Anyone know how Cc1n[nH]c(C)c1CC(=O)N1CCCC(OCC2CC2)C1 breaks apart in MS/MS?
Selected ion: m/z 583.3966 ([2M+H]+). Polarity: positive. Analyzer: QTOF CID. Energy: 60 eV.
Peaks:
84.081 62
102.091 34
109.076 43
163.123 57
191.119 12
238.155 96
250.156 11
292.202 100
